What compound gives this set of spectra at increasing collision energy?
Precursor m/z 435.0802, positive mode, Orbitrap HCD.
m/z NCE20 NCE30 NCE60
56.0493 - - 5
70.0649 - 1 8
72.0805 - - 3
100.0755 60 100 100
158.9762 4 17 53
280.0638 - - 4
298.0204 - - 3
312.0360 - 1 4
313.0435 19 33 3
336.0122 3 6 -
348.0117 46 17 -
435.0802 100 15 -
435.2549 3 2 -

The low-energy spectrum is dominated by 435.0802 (C20H21Cl2N4OS+), the high-energy spectrum by 100.0755 (C5H10NO+).
Q: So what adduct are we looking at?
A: [M+H]+
Q: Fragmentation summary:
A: 348.0117 C16H12Cl2N3S+, 158.9762 C7H5Cl2+, 100.0755 C5H10NO+
Q: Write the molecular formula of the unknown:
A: C20H20Cl2N4OS
Q: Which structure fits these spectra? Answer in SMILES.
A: Clc1cccc(Cl)c1CSc1nnc(CN2CCOCC2)n1-c1ccccc1
